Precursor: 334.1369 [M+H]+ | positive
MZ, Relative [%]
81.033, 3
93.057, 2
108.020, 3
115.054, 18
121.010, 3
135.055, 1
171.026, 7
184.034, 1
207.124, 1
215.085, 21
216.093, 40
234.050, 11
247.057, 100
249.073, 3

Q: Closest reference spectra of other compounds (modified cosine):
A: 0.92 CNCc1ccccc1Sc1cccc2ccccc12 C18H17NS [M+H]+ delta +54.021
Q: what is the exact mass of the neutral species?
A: 333.1300
Q: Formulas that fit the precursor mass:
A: C20H19N3S (-1.0 ppm), C8H19F3N7O2P (+1.9 ppm), C10H25FN3O4PS (+2.6 ppm); 26 CHNOPSFCl formulas within 5 ppm
Q: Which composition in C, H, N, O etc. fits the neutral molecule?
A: C20H19N3S
Q: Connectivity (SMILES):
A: c1ccc(Sc2cccc3ccccc23)c(CNC2=NCCN2)c1
Q: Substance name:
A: N-(4,5-dihydro-1H-imidazol-2-yl)-N-[2-(1-naphthylsulfanyl)benzyl]amine
Q: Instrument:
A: Orbitrap ID-X
Q: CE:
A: 60% (normalized)
